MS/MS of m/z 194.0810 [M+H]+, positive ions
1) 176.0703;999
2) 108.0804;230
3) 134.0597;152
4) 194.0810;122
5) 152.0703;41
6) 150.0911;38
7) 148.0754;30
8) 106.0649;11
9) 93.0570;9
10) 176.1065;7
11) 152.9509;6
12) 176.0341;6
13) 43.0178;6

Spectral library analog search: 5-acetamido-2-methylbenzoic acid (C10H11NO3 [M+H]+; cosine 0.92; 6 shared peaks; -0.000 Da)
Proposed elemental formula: C10H11NO3
What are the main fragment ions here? 176.0703 C10H10NO2+; 134.0597 C8H8NO+; 108.0804 C7H10N+
Elucidated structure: CC(=O)Nc1cccc(C(=O)O)c1C
Can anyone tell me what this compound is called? 3-ACETAMIDO-2-METHYLBENZOIC ACID
Instrument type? Orbitrap ID-X
CE: NCE 20%
